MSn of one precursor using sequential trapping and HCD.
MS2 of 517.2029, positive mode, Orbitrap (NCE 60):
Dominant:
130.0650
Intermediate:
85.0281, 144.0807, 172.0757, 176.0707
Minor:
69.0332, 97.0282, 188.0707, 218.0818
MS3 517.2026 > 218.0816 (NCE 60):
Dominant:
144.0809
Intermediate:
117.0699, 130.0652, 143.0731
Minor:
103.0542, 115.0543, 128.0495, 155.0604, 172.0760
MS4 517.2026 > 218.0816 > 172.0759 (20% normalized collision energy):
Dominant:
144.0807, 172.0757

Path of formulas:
C22H33N2O12+ -(C10H21NO9)-> C12H12NO3+ -(CH2O2)-> C11H10NO+
Q: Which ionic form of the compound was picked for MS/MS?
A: [M+NH4]+
Q: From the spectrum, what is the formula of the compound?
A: C22H29NO12
Q: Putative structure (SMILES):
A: O=C(O)Cc1cn(C2OC(CO)C(O)C(O)C2OC2OC(CO)C(O)C(O)C2O)c2ccccc12
